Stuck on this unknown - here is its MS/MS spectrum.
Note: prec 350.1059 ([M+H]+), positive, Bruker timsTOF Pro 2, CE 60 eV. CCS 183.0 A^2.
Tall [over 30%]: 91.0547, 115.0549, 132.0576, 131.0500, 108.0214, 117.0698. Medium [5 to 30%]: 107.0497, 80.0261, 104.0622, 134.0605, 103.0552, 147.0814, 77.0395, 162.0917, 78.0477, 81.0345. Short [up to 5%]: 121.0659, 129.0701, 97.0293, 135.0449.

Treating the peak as [M+H]+ leaves a neutral of 350.1059 - 1.0073 = 349.0986 Da.
Mass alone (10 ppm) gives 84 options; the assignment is C17H19NO5S, error +0.7 ppm, RDBE 9.
Which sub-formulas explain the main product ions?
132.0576 C9H8O+, loss of C8H12NO4S
131.0500 C9H7O+, loss of C8H13NO4S
117.0698 C9H9+, loss of C8H11NO5S
115.0549 C9H7+, loss of C8H13NO5S
108.0214 C6H4O2+, loss of C11H16NO3S
107.0497 C7H7O+, loss of C10H13NO4S
91.0547 C7H7+, loss of C10H13NO5S
Annotation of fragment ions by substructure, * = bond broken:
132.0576 *Oc1ccc(C2(*)CC2)cc1
131.0500 *Oc1ccc(C2(*)CC2)cc1
117.0698 *c1ccc(C2(*)CC2)cc1
115.0549 *c1ccc(C2(*)CC2)cc1
Structure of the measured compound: 5-(methanesulfonylmethyl)-N-[1-(4-methoxyphenyl)cyclopropyl]furan-2-carboxamide, C17H19NO5S, COc1ccc(C2(NC(=O)c3ccc(CS(C)(=O)=O)o3)CC2)cc1.
